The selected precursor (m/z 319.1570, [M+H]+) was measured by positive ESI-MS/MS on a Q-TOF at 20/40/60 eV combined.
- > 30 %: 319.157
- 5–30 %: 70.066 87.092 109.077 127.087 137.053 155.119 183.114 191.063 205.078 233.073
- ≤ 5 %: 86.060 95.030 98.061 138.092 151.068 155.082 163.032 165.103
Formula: C16H19FN4O2
Smiles: NC1CCN(C(=O)CCCc2nc(-c3ccc(F)cc3)no2)C1
